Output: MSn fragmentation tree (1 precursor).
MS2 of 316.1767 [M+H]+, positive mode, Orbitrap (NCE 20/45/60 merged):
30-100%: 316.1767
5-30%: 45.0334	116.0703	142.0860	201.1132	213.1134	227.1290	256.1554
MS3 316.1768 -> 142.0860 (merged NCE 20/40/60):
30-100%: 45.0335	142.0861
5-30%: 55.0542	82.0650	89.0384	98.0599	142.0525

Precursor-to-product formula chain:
C16H22N5O2+ -(C9H10N4)-> C7H12NO2+
Elemental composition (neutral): C16H21N5O2. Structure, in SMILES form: C1CN(C(=O)COC)CCN1c1cc(-n2cccc2)nc(C)n1.
